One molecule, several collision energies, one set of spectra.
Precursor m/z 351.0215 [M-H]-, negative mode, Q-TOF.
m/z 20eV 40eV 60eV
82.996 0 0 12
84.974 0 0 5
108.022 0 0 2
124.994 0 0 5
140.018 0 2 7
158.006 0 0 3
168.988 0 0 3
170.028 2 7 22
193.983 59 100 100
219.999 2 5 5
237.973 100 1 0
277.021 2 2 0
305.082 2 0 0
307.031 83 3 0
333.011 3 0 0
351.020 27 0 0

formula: C15H13ClN2O4S
smiles: O=C(O)C1COCCN1C(=O)c1csc(-c2ccc(Cl)cc2)n1
